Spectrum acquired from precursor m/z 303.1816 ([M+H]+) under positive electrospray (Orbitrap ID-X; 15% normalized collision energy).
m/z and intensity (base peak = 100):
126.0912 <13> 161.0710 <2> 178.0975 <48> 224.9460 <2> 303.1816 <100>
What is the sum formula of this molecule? C16H22N4O2. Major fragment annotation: 178.0975 C9H12N3O+, 126.0912 C7H12NO+. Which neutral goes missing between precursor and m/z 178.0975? C7H11NO. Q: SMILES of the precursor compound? O=C(CCC1CCNC1)NCCn1c(=O)[nH]c2ccccc21.
